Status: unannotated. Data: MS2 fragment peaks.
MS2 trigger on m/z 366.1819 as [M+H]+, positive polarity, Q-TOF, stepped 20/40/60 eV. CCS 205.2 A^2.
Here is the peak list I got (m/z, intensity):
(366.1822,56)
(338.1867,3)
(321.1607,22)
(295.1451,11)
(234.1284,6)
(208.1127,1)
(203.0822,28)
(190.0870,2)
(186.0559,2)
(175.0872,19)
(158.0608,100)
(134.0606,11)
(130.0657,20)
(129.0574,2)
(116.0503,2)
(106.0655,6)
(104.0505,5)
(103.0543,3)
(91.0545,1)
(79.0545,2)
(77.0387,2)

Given [M+H]+, one obtains M = 366.1819 - 1.0073 = 365.1746 Da.
Within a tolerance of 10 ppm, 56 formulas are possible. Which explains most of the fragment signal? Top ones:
C14H23N9OS 0.0 ppm, 94%
C21H23N3O3 +1.9 ppm, 98%
C16H24ClN7O +4.2 ppm, 95%
C15H24N7O2P +4.7 ppm, 100%
Tied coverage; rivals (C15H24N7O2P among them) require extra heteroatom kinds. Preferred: C21H23N3O3, +1.9 ppm, RDBE 12.
Product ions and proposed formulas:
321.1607 C20H21N2O2+, loss of formamide (or NH3 + CO) (CH3NO)
295.1451 C18H19N2O2+, loss of C3H5NO
234.1284 C17H16N+, loss of C4H8N2O3
203.0822 C11H11N2O2+, loss of C10H13NO
175.0872 C10H11N2O+, loss of C11H13NO2
158.0608 C10H8NO+, loss of C11H16N2O2
134.0606 C8H8NO+, loss of C13H16N2O2
130.0657 C9H8N+, loss of C12H16N2O3
106.0655 C7H8N+, loss of C14H16N2O3
Here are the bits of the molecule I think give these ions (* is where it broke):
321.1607 *c1ccc(C(=O)N2CCOC(c3ccccc3)C2)cc1CCC(*)N
295.1451 *Cc1cc(C(=O)N2CCOC(c3ccccc3)C2)ccc1N*
203.0822 *C(=O)c1ccc2c(c1)CCC(N)C(=O)N2
175.0872 *c1ccc2c(c1)CCC(N)C(=O)N2
Record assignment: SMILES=NC1CCc2cc(C(=O)N3CCOC(c4ccccc4)C3)ccc2NC1=O; formula=C21H23N3O3
